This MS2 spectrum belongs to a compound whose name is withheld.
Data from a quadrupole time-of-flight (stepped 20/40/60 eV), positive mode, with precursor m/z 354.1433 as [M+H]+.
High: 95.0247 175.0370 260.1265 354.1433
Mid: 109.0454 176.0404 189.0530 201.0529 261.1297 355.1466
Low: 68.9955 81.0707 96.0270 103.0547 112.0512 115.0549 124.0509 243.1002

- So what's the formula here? C17H18F3N3O2
- Identify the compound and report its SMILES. CC1(Cc2ccc(OC(F)(F)F)cc2)CCCN1C(=O)c1cn[nH]c1
